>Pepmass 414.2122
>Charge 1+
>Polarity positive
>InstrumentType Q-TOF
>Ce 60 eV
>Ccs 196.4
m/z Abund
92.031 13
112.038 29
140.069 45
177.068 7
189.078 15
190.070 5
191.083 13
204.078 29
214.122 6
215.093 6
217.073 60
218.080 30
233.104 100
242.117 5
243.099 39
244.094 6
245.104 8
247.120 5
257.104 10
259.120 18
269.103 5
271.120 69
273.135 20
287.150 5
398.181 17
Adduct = [M+H]+
Precursor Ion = C19H27F3N5O2+
Fragments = 271.120 C14H15N4O2+, 233.104 C11H13N4O2+, 217.073 C10H9N4O2+, 140.069 C5H9F3N+, 112.038 C3H5F3N+
Formula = C19H26F3N5O2
Rdbe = 8
Groups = methoxy, tertiary amine, benzene ring, pyrrolidine, pyrimidine, trifluoromethyl
Smiles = CCN(CC1CCN(c2nc(N)c3cc(OC)c(OC)cc3n2)C1)CC(F)(F)F
